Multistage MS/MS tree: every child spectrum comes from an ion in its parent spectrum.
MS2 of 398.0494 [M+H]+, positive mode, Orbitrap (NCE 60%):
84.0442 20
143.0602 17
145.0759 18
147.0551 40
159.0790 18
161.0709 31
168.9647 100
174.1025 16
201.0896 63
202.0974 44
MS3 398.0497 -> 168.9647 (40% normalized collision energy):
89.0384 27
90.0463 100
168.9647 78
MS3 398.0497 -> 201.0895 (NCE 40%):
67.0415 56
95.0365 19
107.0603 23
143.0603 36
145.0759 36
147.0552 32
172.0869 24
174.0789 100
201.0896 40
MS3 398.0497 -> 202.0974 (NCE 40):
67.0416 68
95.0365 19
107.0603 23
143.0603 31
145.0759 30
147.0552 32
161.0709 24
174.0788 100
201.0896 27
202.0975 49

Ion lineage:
C19H17BrN3O2+ -(C12H11N3O2)-> C7H6Br+
C19H17BrN3O2+ -(C8H6BrO)-> C11H11N3O+
C19H17BrN3O2+ -(C8H5BrO)-> C11H12N3O+
Write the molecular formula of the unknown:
C19H16BrN3O2
Deduced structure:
n1(C)nc(-c2ccc(NC(=O)Cc3ccc(Br)cc3)cc2)ccc1=O
